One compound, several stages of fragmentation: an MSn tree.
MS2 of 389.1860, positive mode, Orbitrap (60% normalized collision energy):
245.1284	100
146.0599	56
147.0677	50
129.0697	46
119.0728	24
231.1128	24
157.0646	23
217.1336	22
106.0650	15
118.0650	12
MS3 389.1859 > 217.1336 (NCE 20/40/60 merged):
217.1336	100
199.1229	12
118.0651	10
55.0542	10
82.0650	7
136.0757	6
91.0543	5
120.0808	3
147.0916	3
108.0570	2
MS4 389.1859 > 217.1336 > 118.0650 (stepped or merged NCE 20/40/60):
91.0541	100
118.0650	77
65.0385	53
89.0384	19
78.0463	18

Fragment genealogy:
C24H25N2O3+ -(C11H8O2)-> C13H17N2O+ -(C5H9NO)-> C8H8N+
Question: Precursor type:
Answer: [M+H]+
Question: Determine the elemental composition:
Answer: C24H24N2O3
Question: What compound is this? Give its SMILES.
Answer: Cc1cc(NC(=O)COc2ccc3ccccc3c2)ccc1N1CCCCC1=O
